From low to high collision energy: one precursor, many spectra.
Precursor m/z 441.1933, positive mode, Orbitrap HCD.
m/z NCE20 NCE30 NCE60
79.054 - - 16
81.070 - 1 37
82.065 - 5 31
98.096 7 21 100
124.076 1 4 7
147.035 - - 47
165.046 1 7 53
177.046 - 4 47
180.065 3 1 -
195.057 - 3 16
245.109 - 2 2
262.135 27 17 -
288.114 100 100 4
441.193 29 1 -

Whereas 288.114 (C15H15FN3O2+) is the most intense fragment under gentle conditions, 98.096 (C6H12N+) prevails under harsh ones.
Adduct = [M+H]+
Fragments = 288.114 C15H15FN3O2+, 262.135 C14H17FN3O+, 177.046 C9H6FN2O+, 165.046 C8H6FN2O+, 147.035 C8H4FN2+, 98.096 C6H12N+, 82.065 C5H8N+, 81.070 C6H9+
Formula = C23H25FN4O4
Smiles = COc1ccc(NC(=O)N2CCC(Cn3cnc4cc(F)ccc4c3=O)CC2)c(OC)c1
